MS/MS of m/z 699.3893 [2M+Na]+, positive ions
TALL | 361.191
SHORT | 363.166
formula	C21H26N2O2
instrument	Bruker timsTOF Pro 2
collision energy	60 eV
ccs	263.5
